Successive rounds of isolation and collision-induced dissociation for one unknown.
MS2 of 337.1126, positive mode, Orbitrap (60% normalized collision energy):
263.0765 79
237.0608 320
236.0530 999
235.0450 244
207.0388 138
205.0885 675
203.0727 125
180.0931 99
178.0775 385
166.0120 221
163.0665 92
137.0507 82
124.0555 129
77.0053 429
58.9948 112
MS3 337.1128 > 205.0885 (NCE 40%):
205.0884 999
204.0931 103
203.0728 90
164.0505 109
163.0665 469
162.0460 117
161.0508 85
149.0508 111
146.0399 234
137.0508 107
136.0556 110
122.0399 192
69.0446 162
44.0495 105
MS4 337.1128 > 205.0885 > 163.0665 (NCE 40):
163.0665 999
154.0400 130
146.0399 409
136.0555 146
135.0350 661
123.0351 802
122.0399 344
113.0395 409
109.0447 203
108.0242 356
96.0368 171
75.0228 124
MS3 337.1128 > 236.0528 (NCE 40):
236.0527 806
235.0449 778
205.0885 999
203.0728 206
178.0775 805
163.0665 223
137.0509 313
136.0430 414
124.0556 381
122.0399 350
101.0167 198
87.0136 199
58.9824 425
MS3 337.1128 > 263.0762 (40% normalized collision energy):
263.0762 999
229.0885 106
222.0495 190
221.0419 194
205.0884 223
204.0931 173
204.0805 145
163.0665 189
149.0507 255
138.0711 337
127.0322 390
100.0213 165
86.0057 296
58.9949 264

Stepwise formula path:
C15H18FN4O2S+ -(C5H8O2S)-> C10H10FN4+ -(CH2N2)-> C9H8FN2+
C15H18FN4O2S+ -(C3H6O2)-> C12H12FN4S+
Q: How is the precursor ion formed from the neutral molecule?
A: [M+H]+
Q: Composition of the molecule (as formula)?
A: C15H17FN4O2S
Q: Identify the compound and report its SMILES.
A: CCOC(=O)C(C)Sc1nnc2n1CCN2c1ccc(F)cc1
